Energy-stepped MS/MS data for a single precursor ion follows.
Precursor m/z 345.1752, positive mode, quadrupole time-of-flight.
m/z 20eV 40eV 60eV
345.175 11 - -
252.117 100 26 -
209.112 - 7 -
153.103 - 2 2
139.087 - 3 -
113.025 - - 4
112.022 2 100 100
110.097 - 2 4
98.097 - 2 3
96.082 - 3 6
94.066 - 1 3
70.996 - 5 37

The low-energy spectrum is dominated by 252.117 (C12H18N3OS+), the high-energy spectrum by 112.022 (C5H6NS+).
{"adduct": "[M+H]+", "fragments": "252.117 C12H18N3OS+, 112.022 C5H6NS+", "formula": "C18H24N4OS", "name": "3-({1-[(2-methyl-1,3-thiazol-4-yl)methyl]piperidin-4-yl}methyl)-1-phenylurea", "smiles": "Cc1nc(CN2CCC(CNC(=O)Nc3ccccc3)CC2)cs1"}
